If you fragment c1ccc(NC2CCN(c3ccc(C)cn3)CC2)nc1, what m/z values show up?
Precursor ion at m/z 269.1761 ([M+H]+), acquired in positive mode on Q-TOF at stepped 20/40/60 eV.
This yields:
121.0765 (100) "C7H9N2+", 175.1234 (71) "C11H15N2+", 92.0497 (29) "C6H6N+", 269.1761 (22) "C16H21N4+", 147.0921 (14) "C9H11N2+", 133.0760 (4) "C8H9N2+", 65.0391 (3) "C5H5+", 159.0923 (3) "C10H11N2+"
Collision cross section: 162.3
